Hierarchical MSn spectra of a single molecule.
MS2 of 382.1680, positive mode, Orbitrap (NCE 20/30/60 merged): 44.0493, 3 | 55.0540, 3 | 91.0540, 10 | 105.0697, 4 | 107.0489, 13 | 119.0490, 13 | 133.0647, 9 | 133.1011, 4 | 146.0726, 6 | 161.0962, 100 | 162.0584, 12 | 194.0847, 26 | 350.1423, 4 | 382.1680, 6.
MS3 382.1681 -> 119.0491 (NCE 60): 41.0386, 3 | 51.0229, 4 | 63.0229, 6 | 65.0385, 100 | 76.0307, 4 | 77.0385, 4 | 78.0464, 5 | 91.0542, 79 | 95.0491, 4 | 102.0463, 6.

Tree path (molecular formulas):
C19H28NO5S+ -(C11H21NO4S)-> C8H7O+
Ion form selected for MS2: [M+H]+. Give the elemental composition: C19H27NO5S. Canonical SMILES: COCCN(C(=O)C1CC(C)(C)Oc2ccccc21)C1CCS(=O)(=O)C1.
